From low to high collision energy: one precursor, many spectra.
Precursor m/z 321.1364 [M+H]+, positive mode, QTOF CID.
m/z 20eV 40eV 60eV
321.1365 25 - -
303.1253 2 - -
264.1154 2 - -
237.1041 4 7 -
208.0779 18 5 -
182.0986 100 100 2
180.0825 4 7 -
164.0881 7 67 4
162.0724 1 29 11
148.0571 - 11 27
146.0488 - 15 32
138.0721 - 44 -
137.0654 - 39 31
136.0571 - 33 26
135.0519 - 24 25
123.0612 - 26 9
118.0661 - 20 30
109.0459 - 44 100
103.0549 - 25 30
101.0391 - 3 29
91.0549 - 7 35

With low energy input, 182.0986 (C10H13FNO+) is the prominent product ion; with high energy input, 109.0459 (C7H6F+) is.
{"fragments": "208.0779 C11H11FNO2+, 182.0986 C10H13FNO+, 164.0881 C10H11FN+, 162.0724 C10H9FN+, 148.0571 C9H7FN+, 138.0721 C8H9FN+, 136.0571 C8H7FN+, 123.0612 C8H8F+", "formula": "C15H17FN4O3", "smiles": "Cc1nonc1CNC(=O)N1CCOC(c2ccccc2F)C1", "name": "2-(2-fluorophenyl)-N-[(4-methyl-1,2,5-oxadiazol-3-yl)methyl]morpholine-4-carboxamide"}
